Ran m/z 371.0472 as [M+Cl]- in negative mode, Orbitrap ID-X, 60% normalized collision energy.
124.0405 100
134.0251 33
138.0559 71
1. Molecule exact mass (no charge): 336.0780
2. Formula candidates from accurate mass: C15H16N2O5S (-0.6 ppm), C8H19ClF2N6S2 (+2.6 ppm), C12H14F2N2O7 (+2.7 ppm), C13H13ClF4N4 (+3.9 ppm); 53 CHNOPSFCl formulas within 5 ppm
3. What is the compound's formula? C15H16N2O5S
4. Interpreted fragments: 138.0559 C7H8NO2-, 134.0251 C7H4NO2-, 124.0405 C6H6NO2-
5. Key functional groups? amide; imide; thioether; benzene ring
6. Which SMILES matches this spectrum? CC1SC(C)C(=O)N(CC(=O)Nc2ccc3c(c2)OCO3)C1=O
